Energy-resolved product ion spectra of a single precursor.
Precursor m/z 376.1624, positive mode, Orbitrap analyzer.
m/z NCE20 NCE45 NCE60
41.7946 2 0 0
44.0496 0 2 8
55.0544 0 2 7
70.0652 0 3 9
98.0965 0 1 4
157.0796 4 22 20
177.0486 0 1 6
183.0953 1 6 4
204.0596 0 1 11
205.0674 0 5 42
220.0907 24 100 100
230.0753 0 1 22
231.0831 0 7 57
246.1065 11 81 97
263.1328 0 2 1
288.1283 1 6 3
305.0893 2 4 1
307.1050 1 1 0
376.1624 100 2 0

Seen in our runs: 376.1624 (C18H26N5S2+) tops the low-energy scan, 220.0907 (C11H14N3S+) tops the high-energy scan.
{"adduct": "[M+H]+", "fragments": "246.1065 C13H16N3S+, 231.0831 C12H13N3S+, 230.0753 C12H12N3S+, 220.0907 C11H14N3S+, 205.0674 C10H11N3S+, 204.0596 C10H10N3S+, 157.0796 C7H13N2S+", "formula": "C18H25N5S2", "smiles": "CC(C)c1cc2c(N3CCN(C4=NCC(C)(C)S4)CC3)ncnc2s1", "name": "MI-3"}
